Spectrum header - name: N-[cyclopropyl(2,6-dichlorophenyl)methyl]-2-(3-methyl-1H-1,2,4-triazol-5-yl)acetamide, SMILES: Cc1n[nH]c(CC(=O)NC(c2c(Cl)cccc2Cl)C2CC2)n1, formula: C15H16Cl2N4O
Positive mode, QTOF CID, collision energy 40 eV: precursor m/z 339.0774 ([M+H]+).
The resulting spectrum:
ABUNDANT, above 30% of base peak: 164.0394; 129.0704; 163.0315
LESS ABUNDANT, 5-30%: 158.9771; 128.0625; 199.0083; 124.0512; 127.0548; 96.0562
LOW ABUNDANCE, below 5%: 170.9769
